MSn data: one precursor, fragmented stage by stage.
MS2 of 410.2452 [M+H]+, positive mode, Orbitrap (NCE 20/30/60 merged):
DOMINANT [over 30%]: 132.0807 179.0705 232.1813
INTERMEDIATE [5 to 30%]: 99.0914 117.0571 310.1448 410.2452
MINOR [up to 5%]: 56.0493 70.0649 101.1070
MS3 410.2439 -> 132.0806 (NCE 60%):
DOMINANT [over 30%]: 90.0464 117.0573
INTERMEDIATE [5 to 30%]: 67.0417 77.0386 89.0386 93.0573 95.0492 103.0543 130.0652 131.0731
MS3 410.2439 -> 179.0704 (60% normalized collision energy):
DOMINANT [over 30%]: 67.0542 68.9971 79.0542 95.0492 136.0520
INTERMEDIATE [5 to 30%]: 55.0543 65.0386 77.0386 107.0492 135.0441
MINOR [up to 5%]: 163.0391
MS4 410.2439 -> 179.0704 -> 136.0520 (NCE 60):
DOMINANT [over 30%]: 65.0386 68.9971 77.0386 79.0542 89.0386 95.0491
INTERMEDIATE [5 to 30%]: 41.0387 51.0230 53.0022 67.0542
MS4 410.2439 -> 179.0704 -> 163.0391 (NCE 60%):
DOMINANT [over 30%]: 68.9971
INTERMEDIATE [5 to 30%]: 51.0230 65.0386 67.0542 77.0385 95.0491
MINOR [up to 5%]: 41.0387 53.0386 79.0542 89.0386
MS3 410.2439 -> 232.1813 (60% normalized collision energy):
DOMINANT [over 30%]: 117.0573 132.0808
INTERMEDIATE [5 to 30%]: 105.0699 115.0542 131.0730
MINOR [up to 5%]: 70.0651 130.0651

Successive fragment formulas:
C24H32N3O3+ -(C15H22N2O3)-> C9H10N+
C24H32N3O3+ -(C14H21N3)-> C10H11O3+ -(C2H3O)-> C8H8O2+
C24H32N3O3+ -(C14H21N3)-> C10H11O3+ -(CH4)-> C9H7O3+
C24H32N3O3+ -(C10H10O3)-> C14H22N3+
Q: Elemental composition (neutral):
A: C24H31N3O3
Q: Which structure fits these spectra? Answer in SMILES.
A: CC(C)c1cc(C(=O)N2Cc3ccc(CN4CCN(C)CC4)cc3C2)c(O)cc1O
Q: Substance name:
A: Onalespib
